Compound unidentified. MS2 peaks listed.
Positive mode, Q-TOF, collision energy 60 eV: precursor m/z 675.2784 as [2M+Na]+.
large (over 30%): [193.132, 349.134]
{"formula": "C16H20F2N2O3", "groups": "amide, phenol, benzene ring, aryl fluoride", "smiles": "O=C(NCCC(=O)N1CCCCCC1)c1c(O)cc(F)cc1F"}
